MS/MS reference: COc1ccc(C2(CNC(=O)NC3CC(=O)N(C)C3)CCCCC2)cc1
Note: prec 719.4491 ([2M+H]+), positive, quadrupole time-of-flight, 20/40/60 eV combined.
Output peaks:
115.088 99 C5H11N2O+
121.065 106 C8H9O+
146.058 35 C9H8NO+
148.077 39 C9H10NO+
155.119 43 C8H15N2O+
174.094 40
203.143 68 C14H19O+
232.134 437 C14H18NO2+
263.176 226 C15H23N2O2+
360.229 999 C20H30N3O3+
Ion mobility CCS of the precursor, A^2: 256.9
